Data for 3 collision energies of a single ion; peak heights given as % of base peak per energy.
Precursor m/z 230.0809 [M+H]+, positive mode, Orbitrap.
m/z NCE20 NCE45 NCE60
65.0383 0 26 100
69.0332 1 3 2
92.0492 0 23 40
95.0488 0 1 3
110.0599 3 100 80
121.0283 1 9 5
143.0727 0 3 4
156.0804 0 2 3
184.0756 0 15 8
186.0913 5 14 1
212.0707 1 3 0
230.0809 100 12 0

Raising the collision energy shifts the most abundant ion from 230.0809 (C13H12NO3+) to 65.0383 (C5H5+).
Fragment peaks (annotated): 186.0913 C12H12NO+, 184.0756 C12H10NO+, 110.0599 C6H8NO+, 92.0492 C6H6N+, 65.0383 C5H5+
Best-fit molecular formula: C13H11NO3
Any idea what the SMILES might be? Cc1cccnc1Oc1ccc(C(=O)O)cc1
